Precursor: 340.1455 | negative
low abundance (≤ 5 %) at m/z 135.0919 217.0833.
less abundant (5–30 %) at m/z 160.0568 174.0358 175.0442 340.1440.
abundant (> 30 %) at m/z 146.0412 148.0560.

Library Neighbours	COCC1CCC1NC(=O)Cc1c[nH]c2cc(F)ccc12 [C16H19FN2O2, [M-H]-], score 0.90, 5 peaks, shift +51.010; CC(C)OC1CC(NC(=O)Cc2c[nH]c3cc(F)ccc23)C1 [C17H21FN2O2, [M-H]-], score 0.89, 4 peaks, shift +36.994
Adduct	[M-H]-
Formula	C19H20FN3O2
Smiles	C1CN(C(=O)Cc2c[nH]c3cc(F)ccc23)C(c2cccn2C)CO1
Instrument	Bruker timsTOF Pro 2
Collision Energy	40 eV
Ccs	189.6
